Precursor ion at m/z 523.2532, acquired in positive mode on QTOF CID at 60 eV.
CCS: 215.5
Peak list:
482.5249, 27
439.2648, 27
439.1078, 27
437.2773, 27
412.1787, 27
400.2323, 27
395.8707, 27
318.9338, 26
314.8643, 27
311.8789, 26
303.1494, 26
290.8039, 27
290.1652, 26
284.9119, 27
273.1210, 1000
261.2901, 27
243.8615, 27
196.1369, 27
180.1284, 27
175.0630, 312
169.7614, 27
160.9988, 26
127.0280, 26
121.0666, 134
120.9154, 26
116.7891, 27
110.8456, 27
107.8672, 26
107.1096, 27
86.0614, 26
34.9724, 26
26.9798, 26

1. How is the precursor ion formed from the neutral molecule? [2M+Na]+
2. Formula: C13H18N2O3
3. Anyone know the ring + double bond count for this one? 6
4. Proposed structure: COCC1CCN1C(=O)c1onc2c1CCCC2
